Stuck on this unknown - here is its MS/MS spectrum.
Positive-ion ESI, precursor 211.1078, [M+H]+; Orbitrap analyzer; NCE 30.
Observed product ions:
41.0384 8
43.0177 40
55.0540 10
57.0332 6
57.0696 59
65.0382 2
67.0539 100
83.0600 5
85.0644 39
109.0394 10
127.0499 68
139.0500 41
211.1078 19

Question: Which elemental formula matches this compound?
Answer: C10H14N2O3
Question: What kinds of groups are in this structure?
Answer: carboxylic acid, pyrazole
Question: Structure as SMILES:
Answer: Cc1c(C(=O)O)cnn1C1CCOCC1
Question: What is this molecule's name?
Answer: 5-methyl-1-(oxan-4-yl)-1H-pyrazole-4-carboxylic acid
